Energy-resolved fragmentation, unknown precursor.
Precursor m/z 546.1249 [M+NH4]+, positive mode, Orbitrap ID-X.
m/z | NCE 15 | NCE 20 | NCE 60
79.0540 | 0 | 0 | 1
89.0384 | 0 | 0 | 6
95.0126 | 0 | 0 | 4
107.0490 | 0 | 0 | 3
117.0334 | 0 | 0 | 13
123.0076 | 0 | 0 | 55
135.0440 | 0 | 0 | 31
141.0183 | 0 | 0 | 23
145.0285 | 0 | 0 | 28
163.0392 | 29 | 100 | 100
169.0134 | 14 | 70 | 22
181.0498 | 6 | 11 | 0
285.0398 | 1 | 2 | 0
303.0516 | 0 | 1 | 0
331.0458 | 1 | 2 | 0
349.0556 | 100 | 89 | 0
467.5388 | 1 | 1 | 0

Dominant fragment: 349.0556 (C16H13O9+) at low energy, 163.0392 (C9H7O3+) at high energy.
{"fragments": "349.0556 C16H13O9+; 181.0498 C9H9O4+; 169.0134 C7H5O5+; 163.0392 C9H7O3+; 145.0285 C9H5O2+; 141.0183 C6H5O4+; 135.0440 C8H7O2+; 123.0076 C6H3O3+", "formula": "C25H20O13", "class": "Carboxylic acids and derivatives / Tetracarboxylic acids and derivatives", "smiles": "O=C(C=Cc1ccc(O)c(O)c1)OC1C=C(C(=O)O)OC(C(=O)O)C1OC(=O)C=Cc1ccc(O)c(O)c1", "name": "(2S,3R,4R)-3,4-bis[[(E)-3-(3,4-dihydroxyphenyl)prop-2-enoyl]oxy]-3,4-dihydro-2H-pyran-2,6-dicarboxylic acid", "reported_from": "Ipomoea batatas"}
